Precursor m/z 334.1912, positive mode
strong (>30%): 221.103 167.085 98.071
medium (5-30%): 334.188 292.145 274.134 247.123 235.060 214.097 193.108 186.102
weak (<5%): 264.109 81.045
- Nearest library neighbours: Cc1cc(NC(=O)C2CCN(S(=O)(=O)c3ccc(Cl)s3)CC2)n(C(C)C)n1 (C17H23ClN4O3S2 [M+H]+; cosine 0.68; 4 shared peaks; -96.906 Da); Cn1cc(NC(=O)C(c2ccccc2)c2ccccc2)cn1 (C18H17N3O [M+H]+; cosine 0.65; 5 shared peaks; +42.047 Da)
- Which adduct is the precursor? [M+H]+
- Determine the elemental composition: C21H23N3O
- Fragment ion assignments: 292.145 C18H18N3O+; 274.134 C18H16N3+; 214.097 C12H12N3O+; 186.102 C11H12N3+; 167.085 C13H11+; 98.071 C4H8N3+
- Inferred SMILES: Cc1cc(NC(=O)C(c2ccccc2)c2ccccc2)n(C(C)C)n1
- Which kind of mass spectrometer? Orbitrap ID-X
- Collision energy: NCE 45
